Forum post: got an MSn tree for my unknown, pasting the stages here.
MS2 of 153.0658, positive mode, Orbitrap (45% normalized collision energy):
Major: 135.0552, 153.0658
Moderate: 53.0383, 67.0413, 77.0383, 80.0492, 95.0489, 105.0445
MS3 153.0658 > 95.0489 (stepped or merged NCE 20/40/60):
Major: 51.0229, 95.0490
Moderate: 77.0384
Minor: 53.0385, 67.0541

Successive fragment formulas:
C7H9N2O2+ -(CH2N2O)-> C6H7O+
Q: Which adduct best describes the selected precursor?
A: [M+H]+
Q: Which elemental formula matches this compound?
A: C7H8N2O2
Q: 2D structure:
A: c12c(C(=O)O)n[nH]c1CCC2
